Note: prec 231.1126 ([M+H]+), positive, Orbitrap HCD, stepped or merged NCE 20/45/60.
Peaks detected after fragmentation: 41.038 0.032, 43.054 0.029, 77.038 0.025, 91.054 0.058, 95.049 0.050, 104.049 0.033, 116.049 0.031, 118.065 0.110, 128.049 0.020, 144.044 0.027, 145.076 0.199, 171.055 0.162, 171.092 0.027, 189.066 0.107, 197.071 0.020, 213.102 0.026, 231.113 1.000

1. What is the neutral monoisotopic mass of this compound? 230.1055
2. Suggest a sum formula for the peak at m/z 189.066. C10H9N2O2+
3. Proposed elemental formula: C13H14N2O2
4. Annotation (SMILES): CC(C)c1nn(-c2ccccc2)cc1C(=O)O
5. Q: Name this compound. 1-phenyl-3-(propan-2-yl)-1H-pyrazole-4-carboxylic acid
